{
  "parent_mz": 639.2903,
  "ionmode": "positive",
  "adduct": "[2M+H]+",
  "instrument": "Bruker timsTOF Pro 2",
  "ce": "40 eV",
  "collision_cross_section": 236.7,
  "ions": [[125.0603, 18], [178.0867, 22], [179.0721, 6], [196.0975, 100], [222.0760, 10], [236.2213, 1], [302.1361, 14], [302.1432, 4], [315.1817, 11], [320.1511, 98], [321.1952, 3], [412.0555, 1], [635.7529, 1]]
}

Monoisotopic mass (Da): 319.1420
Top-ranked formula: C17H21NO5
What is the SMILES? COc1cc(C(=O)O)ccc1CCNC(=O)C1CC2CCC1O2
